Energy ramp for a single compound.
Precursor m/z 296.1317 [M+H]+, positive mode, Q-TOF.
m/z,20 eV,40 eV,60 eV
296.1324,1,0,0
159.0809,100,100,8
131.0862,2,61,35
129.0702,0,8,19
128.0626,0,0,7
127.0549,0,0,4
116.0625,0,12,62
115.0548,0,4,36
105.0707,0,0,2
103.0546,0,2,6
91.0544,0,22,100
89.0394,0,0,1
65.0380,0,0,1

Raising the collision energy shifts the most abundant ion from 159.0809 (C11H11O+) to 91.0544 (C7H7+).
1. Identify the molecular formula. C15H21NO3S
2. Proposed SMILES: CCS(=O)(=O)CCNC(=O)c1ccc(C)c2c1CCC2
